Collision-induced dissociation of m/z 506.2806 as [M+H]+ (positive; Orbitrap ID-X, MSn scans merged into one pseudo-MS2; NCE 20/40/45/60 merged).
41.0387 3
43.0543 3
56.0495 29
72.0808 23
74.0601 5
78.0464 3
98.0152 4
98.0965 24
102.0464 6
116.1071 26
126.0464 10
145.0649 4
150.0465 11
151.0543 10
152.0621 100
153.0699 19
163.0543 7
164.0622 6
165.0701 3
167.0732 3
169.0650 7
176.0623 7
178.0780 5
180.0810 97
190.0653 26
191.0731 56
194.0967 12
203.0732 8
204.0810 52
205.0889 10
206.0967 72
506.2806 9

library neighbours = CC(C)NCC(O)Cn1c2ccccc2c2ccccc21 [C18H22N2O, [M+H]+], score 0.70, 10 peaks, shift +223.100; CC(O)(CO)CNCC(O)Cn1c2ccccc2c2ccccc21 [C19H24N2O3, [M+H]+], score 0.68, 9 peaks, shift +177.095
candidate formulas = C33H35N3O2 (+0.8 ppm), C21H45ClFN3O5S (-3.8 ppm), C26H40FN5S2 (+4.8 ppm); 85 CHNOPSFCl formulas within 5 ppm
formula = C33H35N3O2
smiles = CC(C)NCC(O)COC(Cn1c2ccccc2c2ccccc21)Cn1c2ccccc2c2ccccc21
